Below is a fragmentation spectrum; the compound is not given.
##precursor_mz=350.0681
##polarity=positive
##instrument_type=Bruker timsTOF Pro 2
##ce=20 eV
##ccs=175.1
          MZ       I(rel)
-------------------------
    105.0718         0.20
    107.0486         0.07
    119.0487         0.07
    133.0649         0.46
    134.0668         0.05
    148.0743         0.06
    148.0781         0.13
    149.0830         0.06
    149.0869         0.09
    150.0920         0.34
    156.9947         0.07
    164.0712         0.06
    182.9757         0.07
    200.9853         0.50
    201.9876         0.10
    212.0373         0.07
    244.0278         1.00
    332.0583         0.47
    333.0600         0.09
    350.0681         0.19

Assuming [M+H]+, what neutral mass results? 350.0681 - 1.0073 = 349.0608 Da.
Tolerance 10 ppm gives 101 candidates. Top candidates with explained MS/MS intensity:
C9H10ClF2N9O2 -1.7 ppm, 89%
C14H17F2NO3S2 -2.8 ppm, 92%
C10H14ClFN7O2P -3.1 ppm, 85%
C16H15NO6S -3.4 ppm, 94%
Selected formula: C16H15NO6S (error -3.4 ppm, RDBE 10).
Fragments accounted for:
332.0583 C16H14NO5S+, loss of water (H2O)
244.0278 C9H10NO5S+, loss of C7H6O
200.9853 C7H5O5S+, loss of C9H11NO
156.9947 C6H5O3S+, loss of C10H11NO3
150.0920 C9H12NO+, loss of C7H4O5S
133.0649 C9H9O+, loss of C7H7NO5S
107.0486 C7H7O+, loss of C9H9NO5S
Likely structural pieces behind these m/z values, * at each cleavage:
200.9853 *S(=O)(=O)c1ccc(O)c(C(=O)O)c1
156.9947 *c1cc(S(*)(=O)=O)ccc1O
150.0920 *N1CCOc2ccccc2C1
133.0649 *CCOc1ccccc1C*
Conclusion: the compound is O=C(O)c1cc(S(=O)(=O)N2CCOc3ccccc3C2)ccc1O, formula C16H15NO6S.
